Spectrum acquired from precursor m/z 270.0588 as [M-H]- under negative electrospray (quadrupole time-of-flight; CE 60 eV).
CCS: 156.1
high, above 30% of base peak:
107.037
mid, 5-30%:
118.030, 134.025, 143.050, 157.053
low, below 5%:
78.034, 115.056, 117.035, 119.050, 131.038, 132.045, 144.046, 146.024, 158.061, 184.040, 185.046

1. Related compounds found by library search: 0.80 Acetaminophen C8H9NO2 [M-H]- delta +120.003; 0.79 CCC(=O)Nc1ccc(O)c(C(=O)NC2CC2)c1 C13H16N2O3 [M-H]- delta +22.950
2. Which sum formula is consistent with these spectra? C12H11F2NO4
3. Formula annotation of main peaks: 134.025 C7H4NO2-; 118.030 C7H4NO-; 107.037 C6H5NO-
4. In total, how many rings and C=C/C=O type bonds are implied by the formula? 7
5. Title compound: 5-(3,3-difluorocyclobutaneamido)-2-hydroxybenzoic acid
6. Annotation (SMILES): O=C(O)c1cc(NC(=O)C2CC(F)(F)C2)ccc1O
